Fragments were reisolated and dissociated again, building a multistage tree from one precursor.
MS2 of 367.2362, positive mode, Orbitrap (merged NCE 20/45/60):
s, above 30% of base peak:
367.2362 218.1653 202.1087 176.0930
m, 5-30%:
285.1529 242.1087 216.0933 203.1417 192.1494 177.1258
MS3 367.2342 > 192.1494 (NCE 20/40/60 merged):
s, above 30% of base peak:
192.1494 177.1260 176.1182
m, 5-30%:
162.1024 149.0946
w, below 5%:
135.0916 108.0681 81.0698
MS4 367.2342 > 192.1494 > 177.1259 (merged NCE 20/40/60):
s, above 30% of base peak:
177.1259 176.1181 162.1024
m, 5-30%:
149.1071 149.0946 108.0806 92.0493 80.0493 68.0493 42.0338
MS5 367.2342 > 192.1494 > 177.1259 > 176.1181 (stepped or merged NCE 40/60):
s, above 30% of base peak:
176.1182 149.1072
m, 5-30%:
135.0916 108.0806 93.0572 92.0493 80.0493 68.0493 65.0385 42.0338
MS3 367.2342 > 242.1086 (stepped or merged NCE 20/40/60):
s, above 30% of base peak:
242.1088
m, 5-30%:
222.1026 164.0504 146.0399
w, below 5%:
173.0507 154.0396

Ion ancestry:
C19H27N8+ -(C8H9N5)-> C11H18N3+ -(CH3)-> C10H15N3+ -(H)-> C10H14N3+
ADDUCT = [M+H]+
FORMULA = C19H26N8
SMILES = c1(C)nc(N2CCN(c3ncnc4ncn(C)c34)CC2)cc(C(C)(C)C)n1
